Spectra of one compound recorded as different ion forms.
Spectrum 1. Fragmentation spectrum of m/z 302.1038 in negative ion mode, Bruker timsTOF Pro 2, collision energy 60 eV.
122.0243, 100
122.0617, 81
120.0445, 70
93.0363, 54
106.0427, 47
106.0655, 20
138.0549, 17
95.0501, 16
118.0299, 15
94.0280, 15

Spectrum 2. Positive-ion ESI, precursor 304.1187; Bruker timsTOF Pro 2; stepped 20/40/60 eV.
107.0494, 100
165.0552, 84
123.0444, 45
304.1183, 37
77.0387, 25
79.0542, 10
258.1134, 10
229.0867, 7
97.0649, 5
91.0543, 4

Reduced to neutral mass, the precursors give 303.1111 from 302.1038 as [M-H]-; 303.1114 from 304.1187 as [M+H]+.
Question: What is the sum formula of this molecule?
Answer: C16H17NO5
Question: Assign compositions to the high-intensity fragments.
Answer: from the [M-H]- precursor, 122.0617 C7H8NO-, 122.0243 C6H4NO2-, 120.0445 C7H6NO-, 106.0427 C7H6O-, 93.0363 C6H5O-
Question: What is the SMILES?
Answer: Cc1cc(C(=O)NCc2cccc(OCC(=O)O)c2)c(C)o1
